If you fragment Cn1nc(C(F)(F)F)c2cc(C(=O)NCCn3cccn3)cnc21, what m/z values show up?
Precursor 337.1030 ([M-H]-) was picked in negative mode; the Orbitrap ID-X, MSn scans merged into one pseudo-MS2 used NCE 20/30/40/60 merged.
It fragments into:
41.9982	23	CNO-
64.0063	70
67.0298	999	C3H3N2-
79.0297	361	C4H3N2-
112.0005	26
130.9989	21
136.0515	49	C6H6N3O-
137.0083	76
157.0145	32
174.0279	90
174.0340	21
184.0127	85	C7HF3N3-
185.0206	610
188.0077	21
200.0439	820	C8H5F3N3-
218.0543	191
269.0653	30	C11H8F3N4O-
337.1034	721	C14H12F3N6O-
